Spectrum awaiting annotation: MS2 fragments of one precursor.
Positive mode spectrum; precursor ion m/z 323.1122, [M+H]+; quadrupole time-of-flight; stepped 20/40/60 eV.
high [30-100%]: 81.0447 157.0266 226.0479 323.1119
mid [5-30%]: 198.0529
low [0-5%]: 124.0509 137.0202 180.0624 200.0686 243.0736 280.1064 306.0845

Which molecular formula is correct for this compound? C15H13F3N4O
Structural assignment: Cn1c(C(=O)NCc2ncc[nH]2)cc2cc(C(F)(F)F)ccc21
